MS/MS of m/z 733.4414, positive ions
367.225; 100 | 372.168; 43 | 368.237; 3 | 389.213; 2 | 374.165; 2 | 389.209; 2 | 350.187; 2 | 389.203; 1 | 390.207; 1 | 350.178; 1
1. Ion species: [2M+H]+
2. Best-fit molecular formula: C20H26N6O
3. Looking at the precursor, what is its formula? C40H53N12O2+
4. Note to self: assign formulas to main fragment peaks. 367.225 C20H27N6O+
5. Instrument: Bruker timsTOF Pro 2
6. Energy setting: 20 eV
7. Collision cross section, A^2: 267.3
